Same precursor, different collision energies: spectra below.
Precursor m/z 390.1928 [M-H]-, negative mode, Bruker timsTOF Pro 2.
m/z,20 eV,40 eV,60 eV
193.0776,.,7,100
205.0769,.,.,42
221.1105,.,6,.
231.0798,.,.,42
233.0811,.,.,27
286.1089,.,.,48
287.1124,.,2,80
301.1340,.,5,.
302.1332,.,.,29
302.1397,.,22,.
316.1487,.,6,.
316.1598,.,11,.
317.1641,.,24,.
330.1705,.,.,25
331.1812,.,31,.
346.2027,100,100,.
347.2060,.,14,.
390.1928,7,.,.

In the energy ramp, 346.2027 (C21H24N5-) starts as the base peak and 193.0776 (C13H9N2-) ends as it.
- Molecular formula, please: C22H25N5O2
- Candidate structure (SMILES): CCN1CC(=Cc2cnc(N(C)C)n2C)c2nc3ccccc3c(C(=O)O)c2C1
